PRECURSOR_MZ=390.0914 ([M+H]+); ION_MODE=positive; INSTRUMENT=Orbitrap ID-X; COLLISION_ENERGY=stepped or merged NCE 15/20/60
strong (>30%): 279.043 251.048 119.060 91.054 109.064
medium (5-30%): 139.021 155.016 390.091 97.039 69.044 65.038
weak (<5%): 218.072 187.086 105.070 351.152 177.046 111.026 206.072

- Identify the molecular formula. C18H16FN3O4S
- Deduced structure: Cc1ccc(S(=O)(=O)n2ccn(CC(=O)Nc3cccc(F)c3)c2=O)cc1
